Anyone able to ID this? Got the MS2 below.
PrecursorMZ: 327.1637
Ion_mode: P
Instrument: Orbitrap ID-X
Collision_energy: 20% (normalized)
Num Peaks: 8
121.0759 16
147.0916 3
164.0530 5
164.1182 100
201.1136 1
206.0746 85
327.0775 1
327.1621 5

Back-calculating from [M+H]+, 327.1637 - 1.0073 yields a neutral mass of 326.1564 Da.
For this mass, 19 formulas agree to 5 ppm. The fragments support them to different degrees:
C10H18N10O3 +0.3 ppm, 99%
C18H22N4S -0.3 ppm, 100%
C8H20F2N10S +0.9 ppm, 100%
C15H23FN4OS -3.8 ppm, 100%
NOTE: C18H22N4S and C8H20F2N10S tie on coverage -> reporting C18H22N4S (-0.3 ppm, RDBE 10)
Interpreting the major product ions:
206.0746 C10H12N3S+, loss of C8H11N
164.1182 C9H14N3+, loss of C9H9NS
164.0530 C9H10NS+, loss of C9H13N3
121.0759 C7H9N2+, loss of C11H14N2S
For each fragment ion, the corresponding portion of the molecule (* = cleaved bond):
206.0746 *C(=S)N1CCN(c2ccccn2)CC1
164.1182 *N1CCN(c2ccccn2)CC1
164.0530 *C(=S)Nc1ccc(C)cc1C
Result: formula C18H22N4S, SMILES Cc1ccc(NC(=S)N2CCN(c3ccccn3)CC2)c(C)c1
